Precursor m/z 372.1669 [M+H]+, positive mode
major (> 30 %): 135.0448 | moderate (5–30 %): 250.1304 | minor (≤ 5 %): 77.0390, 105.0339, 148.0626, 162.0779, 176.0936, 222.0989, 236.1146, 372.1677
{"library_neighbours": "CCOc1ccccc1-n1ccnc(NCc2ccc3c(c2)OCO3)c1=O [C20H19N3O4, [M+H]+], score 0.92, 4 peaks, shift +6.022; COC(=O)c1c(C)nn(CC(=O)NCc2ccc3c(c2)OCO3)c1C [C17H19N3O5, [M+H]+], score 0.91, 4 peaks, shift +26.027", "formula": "C18H21N5O4", "fragments": "250.1304 C11H16N5O2+; 135.0448 C8H7O2+", "diagnostic_ions": "135.0448 = methylenedioxybenzyl or methoxybenzoyl; 77.0390 = phenyl", "smiles": "n1cn(C(CO)CO)c2ncnc(N(CC)Cc3ccc4c(c3)OCO4)c12", "instrument": "Bruker timsTOF Pro 2", "collision_energy": "40 eV", "ccs": "188.7"}
